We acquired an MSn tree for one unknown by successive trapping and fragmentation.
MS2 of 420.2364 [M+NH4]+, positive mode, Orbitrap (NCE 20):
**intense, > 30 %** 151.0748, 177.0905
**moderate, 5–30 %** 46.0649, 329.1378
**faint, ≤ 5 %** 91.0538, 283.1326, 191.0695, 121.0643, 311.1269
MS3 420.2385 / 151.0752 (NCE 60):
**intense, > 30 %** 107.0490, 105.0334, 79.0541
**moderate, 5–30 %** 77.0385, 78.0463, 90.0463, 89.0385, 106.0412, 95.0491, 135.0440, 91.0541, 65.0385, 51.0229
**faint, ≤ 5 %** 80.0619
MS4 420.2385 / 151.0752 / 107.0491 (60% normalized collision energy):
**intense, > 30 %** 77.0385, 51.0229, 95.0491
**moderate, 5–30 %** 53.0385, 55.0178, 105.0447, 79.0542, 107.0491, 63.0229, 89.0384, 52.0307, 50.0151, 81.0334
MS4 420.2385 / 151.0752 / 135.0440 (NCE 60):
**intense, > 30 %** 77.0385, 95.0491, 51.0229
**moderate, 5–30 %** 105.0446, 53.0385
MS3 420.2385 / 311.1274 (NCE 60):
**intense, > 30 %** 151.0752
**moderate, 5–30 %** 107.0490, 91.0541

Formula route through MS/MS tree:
C23H34NO6+, minus C14H23NO4 gives C9H11O2+, minus C2H4O gives C7H7O+
C23H34NO6+, minus C14H23NO4 gives C9H11O2+, minus CH4 gives C8H7O2+
C23H34NO6+, minus C4H15NO2 gives C19H19O4+
Which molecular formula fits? C23H30O6. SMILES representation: O=C(COc1cccc(C(O)CCc2ccc(OC)c(OC)c2)c1)OC(C)(C)C.
